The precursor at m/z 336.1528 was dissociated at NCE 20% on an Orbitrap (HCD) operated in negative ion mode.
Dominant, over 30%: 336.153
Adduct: [M-H]-
Candidate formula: C17H21F2N3O2
